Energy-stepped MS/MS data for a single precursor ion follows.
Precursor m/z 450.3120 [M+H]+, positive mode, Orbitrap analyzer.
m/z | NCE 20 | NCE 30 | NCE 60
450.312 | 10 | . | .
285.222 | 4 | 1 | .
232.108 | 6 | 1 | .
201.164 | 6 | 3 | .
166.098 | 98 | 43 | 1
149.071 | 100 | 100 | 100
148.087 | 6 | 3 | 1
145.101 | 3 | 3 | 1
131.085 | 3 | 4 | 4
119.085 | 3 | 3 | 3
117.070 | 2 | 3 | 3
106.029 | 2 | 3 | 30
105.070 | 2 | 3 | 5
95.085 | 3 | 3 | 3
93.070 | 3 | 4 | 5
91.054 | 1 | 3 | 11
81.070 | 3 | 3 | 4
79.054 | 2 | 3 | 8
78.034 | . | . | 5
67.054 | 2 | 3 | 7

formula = C28H39N3O2
smiles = CCC=CCC=CCC=CCC=CCC=CCCCC(=O)NCCNC(=O)c1cccnc1
name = Nicodicosapent
